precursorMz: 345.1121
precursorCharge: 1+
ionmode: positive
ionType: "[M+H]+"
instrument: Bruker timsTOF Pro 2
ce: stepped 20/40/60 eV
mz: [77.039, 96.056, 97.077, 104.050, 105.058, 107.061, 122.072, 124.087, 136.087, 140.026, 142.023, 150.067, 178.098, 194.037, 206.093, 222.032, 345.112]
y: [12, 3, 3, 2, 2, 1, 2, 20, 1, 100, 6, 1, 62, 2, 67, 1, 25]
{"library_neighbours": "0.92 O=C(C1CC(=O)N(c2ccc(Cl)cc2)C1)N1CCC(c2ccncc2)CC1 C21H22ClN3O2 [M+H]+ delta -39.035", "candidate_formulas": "C17H17ClN4O2 (+2.4 ppm), C10H19F2N4O5P (-3.7 ppm), C11H19ClF2N4O4 (-4.3 ppm), C15H21FN2O2S2 (+5.7 ppm), C9H18F2N6O4S (-8.7 ppm); 90 CHNOPSFCl formulas within 10 ppm", "formula": "C17H17ClN4O2", "fragments": "206.093 C10H12N3O2+, 178.098 C9H12N3O+, 140.026 C7H7ClN+, 124.087 C6H10N3+, 96.056 C4H6N3+, 77.039 C6H5+", "smiles": "O=C1CC(C(=O)N2CCCc3n[nH]cc32)CN1c1ccccc1Cl"}
